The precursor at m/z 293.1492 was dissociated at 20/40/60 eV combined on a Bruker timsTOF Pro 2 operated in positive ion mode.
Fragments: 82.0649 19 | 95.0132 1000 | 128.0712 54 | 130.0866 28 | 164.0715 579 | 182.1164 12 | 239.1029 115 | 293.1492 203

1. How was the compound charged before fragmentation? [M+H]+
2. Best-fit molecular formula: C15H20N2O4
3. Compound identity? 2-[(cyclopropylmethyl)[3-(furan-3-amido)cyclobutyl]amino]acetic acid
4. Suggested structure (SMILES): O=C(O)CN(CC1CC1)C1CC(NC(=O)c2ccoc2)C1
